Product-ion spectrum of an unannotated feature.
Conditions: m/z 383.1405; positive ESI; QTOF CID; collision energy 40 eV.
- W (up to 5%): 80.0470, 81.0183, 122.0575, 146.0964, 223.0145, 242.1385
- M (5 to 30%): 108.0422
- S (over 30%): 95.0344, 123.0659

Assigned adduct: [M+Na]+. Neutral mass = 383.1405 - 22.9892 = 360.1513 Da.
Of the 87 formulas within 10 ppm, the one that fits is C19H24N2O3S (+1.4 ppm, RDBE 9).
Candidate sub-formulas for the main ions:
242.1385 C13H19N2NaO+, loss of C6H5O2S
123.0659 C5H10NNaO+, loss of C14H14NO2S
108.0422 C4H7NNaO+, loss of C15H17NO2S
95.0344 C3H6NNaO+, loss of C16H18NO2S
80.0470 C3H7NNa+, loss of C16H17NO3S
Substructure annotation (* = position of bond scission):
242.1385 *N(CCC(=O)NCCC)c1ccc(C)cc1
123.0659 *CC(=O)NCCC
108.0422 *C(=O)NCCC
80.0470 *NCCC
So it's Cc1ccc(N(CCC(=O)NCCC)S(=O)(=O)c2ccccc2)cc1, which fits C19H24N2O3S.
